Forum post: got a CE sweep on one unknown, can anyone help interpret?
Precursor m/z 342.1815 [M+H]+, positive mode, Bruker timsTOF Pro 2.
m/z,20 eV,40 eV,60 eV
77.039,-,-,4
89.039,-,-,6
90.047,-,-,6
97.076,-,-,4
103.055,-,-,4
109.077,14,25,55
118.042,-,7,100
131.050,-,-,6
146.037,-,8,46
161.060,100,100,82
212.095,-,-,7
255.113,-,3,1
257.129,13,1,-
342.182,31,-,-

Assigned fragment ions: 161.060 C10H9O2+; 109.077 C6H9N2+
Chemical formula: C19H23N3O3
2D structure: O(C)c1ccc2oc(CNC3CCOC3c3cnn(C)c3C)cc2c1
What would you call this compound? (2R,3S)-2-(1,5-dimethyl-1H-pyrazol-4-yl)-N-[(5-methoxy-1-benzofuran-2-yl)methyl]oxolan-3-amine
